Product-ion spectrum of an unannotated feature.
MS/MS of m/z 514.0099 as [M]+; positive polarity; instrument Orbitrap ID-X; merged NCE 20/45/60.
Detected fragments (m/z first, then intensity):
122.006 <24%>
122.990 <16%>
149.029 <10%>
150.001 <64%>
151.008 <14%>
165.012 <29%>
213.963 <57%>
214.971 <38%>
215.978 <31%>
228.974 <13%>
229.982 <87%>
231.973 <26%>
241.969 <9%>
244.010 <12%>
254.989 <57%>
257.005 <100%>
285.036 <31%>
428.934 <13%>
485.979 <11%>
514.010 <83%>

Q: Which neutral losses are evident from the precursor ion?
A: C2H4 (ethylene) to 485.979
Q: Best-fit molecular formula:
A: C18H18N4O6S4
Q: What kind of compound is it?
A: Organoheterocyclic compounds > Benzothiazoles
Q: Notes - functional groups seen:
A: sulfonic acid; benzene ring; thiazole
Q: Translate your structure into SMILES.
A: CCn1c(=NN=c2sc3cc(S(=O)(=O)O)ccc3n2CC)sc2cc(S(=O)(=O)O)ccc21
Q: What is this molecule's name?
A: ABTS
